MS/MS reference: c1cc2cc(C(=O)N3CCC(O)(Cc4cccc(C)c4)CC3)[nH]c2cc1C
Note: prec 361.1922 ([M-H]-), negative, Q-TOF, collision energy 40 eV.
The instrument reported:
  105.0718; 14
  130.0666; 7
  155.0612; 4
  173.0719; 100
CCS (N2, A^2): 197.9
